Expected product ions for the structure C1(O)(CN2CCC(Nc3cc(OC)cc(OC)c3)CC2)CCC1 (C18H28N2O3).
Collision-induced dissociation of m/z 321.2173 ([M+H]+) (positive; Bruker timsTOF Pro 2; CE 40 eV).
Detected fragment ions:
peak_mz: 168.1388 84.0817 67.0554 206.1187 150.1287 140.1077 96.0814 98.0972 154.0868 112.0764 82.0662 85.0655 122.0972 138.1286 79.0552 114.0917
Height: 100 73 16 15 10 9 9 7 6 5 4 4 4 4 3 2
label: [C10H18NO+] [C5H10N+] [C5H7+] [C12H16NO2+] [C10H16N+] [C8H14NO+] [C6H10N+] [C6H12N+] [C8H12NO2+] [C6H10NO+] [C5H8N+] [C5H9O+] [C8H12N+] [C9H16N+] [C6H7+] [C6H12NO+]
CCS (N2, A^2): 183.0
